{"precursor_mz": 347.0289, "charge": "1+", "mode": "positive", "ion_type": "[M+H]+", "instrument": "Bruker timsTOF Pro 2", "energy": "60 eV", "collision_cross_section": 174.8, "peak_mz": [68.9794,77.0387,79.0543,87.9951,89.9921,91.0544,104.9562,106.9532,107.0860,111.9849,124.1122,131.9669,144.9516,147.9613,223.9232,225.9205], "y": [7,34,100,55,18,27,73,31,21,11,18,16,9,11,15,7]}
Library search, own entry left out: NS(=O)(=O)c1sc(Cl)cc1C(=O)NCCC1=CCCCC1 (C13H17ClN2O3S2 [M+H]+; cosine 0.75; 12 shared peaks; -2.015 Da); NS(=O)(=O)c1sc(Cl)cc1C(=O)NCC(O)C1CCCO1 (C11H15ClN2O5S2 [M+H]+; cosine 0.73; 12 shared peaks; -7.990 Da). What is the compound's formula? C13H15ClN2O3S2. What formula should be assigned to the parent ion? C13H16ClN2O3S2+. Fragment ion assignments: 223.9232 C5H3ClNO3S2+; 144.9516 C5H2ClOS+; 131.9669 C4H3ClNS+; 124.1122 C8H14N+; 107.0860 C8H11+; 91.0544 C7H7+; 79.0543 C6H7+; 77.0387 C6H5+. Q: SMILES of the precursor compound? NS(=O)(=O)c1sc(Cl)cc1C(=O)NC1C2C3CCC(C3)C12.
